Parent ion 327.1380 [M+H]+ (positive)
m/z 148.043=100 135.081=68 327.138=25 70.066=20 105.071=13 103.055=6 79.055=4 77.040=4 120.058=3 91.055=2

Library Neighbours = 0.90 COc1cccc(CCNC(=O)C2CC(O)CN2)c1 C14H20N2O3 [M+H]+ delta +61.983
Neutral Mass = 326.1300
Formula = C15H22N2O4S
Fragments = 148.043 C5H10NO2S+; 135.081 C9H11O+; 105.071 C8H9+; 103.055 C8H7+; 70.066 C4H8N+
Smiles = COc1ccc(CCNC(=O)C2CCCN2S(C)(=O)=O)cc1
Instrument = Bruker timsTOF Pro 2
Collision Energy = 20/40/60 eV combined
Ccs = 171.1
